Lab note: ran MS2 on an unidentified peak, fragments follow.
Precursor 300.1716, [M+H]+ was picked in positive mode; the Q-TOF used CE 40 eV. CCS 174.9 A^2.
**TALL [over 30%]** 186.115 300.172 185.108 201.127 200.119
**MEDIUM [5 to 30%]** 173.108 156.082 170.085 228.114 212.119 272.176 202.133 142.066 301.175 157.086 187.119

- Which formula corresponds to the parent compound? C17H21N3O2
- Which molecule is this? N-{[2-(dimethylamino)quinolin-4-yl]methyl}oxolane-2-carboxamide
- Give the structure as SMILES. CN(C)c1cc(CNC(=O)C2CCCO2)c2ccccc2n1
